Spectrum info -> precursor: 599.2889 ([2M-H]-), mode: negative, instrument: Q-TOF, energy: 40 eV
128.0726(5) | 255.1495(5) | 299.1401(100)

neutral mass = 300.1474
formula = C17H20N2O3
fragments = 299.1401 C17H19N2O3-, 255.1495 C16H19N2O-, 128.0726 C6H10NO2-
groups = carboxylic acid; amide; benzene ring; indole; pyrrolidine
smiles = CC1(C(=O)O)CCN(C(=O)CCc2c[nH]c3ccccc23)C1
name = 1-[3-(1H-indol-3-yl)propanoyl]-3-methylpyrrolidine-3-carboxylic acid
